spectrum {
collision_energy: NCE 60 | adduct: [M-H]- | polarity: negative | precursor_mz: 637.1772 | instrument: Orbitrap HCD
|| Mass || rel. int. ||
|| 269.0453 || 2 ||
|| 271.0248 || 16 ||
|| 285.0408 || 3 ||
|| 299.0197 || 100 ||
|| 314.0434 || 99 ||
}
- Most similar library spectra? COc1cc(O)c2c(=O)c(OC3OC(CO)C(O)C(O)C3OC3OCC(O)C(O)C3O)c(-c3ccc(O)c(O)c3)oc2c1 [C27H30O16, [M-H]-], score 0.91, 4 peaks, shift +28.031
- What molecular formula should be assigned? C29H34O16
- Precursor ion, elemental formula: C29H33O16-
- Label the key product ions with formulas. 314.0434 C16H10O7-, 299.0197 C15H7O7-, 285.0408 C15H9O6-, 271.0248 C14H7O6-
- Class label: Flavonoids
- Canonical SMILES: COc1cc(O)c2c(=O)c(OC3OC(COC4OC(C)C(O)C(O)C4O)C(O)C(O)C3O)c(-c3ccc(OC)c(O)c3)oc2c1
- Common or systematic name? Ombuoside
- Family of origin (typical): Cucurbitaceae
